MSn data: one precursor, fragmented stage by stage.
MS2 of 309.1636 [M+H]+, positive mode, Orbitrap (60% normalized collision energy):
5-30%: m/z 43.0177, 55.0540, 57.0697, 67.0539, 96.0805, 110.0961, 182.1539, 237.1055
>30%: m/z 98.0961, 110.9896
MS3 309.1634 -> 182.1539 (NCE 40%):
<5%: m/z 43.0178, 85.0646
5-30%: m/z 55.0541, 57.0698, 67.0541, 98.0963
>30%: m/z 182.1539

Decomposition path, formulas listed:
C16H25N2O2S+ -(C5H5NOS)-> C11H20NO+
Q: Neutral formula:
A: C16H24N2O2S
Q: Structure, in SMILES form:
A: c1csc(C(=O)NCC2CCN(C3CCOCC3)CC2)c1
